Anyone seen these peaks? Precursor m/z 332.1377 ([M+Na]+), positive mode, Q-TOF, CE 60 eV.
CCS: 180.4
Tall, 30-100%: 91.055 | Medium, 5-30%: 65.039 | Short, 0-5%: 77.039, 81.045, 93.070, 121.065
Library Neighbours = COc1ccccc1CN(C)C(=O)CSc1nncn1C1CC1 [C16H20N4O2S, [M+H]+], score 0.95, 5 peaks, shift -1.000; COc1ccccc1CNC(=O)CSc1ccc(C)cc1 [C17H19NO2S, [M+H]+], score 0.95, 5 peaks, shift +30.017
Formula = C18H19N3O2
Smiles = NC(=O)c1cccc(CCNC(=O)N2Cc3ccccc3C2)c1
